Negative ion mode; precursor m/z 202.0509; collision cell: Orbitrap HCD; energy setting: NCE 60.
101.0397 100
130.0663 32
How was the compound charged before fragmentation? [M-H]-. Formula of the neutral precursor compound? C11H9NO3. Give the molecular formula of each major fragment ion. 130.0663 C9H8N-. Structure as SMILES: Cn1cc(C(=O)O)c2ccccc2c1=O.
